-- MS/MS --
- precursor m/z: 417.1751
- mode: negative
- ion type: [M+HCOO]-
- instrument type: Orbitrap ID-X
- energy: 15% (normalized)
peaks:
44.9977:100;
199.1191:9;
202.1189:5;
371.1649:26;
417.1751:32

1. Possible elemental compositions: C16H34Cl2N2OS (0.0 ppm), C17H23F3N4O2 (-1.1 ppm), C17H35Cl2O2P (+4.6 ppm); 37 CHNOPSFCl formulas within 5 ppm
2. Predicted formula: C17H23F3N4O2
3. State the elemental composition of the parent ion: C18H24F3N4O4-
4. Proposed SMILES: N(CCc1ccccc1C(F)(F)F)C(=O)N1CCCC(CNC(N)=O)C1
